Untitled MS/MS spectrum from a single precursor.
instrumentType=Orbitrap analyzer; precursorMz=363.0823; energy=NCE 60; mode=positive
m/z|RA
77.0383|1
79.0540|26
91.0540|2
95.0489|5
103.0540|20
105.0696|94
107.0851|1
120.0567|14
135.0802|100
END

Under [M+H]+, neutral M equals 363.0823 - 1.0073 = 362.0750 Da.
There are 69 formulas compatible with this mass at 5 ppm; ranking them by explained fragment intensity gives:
C16H14N2O8 0.0 ppm, 100%
C22H12F2O3 -1.2 ppm, 100%
C25H11FO2 +2.0 ppm, 100%
C17H18N2O3S2 -2.4 ppm, 100%
C17H12F6O2 +2.4 ppm, 100%
C17H18N2O3S2 or C16H14N2O8? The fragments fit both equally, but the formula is C17H18N2O3S2 (-2.4 ppm, RDBE 10).
Here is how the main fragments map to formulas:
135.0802 C9H11O+, loss of C8H8N2O2S2
120.0567 C8H8O+, loss of C9H11N2O2S2
105.0696 C8H9+, loss of C9H10N2O3S2
103.0540 C8H7+, loss of C9H12N2O3S2
95.0489 C6H7O+, loss of C11H12N2O2S2
79.0540 C6H7+, loss of C11H12N2O3S2
Fragmentation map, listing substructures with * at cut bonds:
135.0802 *CCc1ccc(OC)cc1
120.0567 *Cc1ccc(OC)cc1
105.0696 *CCc1ccc(*)cc1
103.0540 *CCc1ccc(*)cc1
Which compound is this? 4-methanesulfonyl-N-[2-(4-methoxyphenyl)ethyl]-1,3-benzothiazol-2-amine, C17H18N2O3S2, SMILES COc1ccc(CCNc2nc3c(S(C)(=O)=O)cccc3s2)cc1.
